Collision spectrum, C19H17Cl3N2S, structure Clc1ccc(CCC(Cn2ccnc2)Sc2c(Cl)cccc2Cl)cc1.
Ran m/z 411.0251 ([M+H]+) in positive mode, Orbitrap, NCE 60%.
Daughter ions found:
strong (>30%): 125.015 129.070 130.078 165.047
medium (5-30%): 128.062
weak (<5%): 115.054
